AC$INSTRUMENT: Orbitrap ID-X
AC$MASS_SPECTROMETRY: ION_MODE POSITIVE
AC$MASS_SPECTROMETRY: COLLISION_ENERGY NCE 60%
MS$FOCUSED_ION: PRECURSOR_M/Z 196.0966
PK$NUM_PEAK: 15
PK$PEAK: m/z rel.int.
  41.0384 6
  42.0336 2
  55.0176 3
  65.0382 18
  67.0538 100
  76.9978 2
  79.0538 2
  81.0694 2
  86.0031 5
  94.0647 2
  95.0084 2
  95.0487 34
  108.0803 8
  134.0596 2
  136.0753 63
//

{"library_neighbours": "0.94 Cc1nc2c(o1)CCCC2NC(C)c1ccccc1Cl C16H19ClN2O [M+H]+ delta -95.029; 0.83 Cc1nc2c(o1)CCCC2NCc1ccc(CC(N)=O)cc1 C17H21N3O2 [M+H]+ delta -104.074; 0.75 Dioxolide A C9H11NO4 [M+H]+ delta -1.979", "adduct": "[M+H]+", "formula": "C10H13NO3", "fragments": "136.0753 C8H10NO+, 108.0803 C7H10N+, 95.0487 C6H7O+, 67.0538 C5H7+, 65.0382 C5H5+", "smiles": "Cc1nc2c(o1)CCCC2CC(=O)O"}
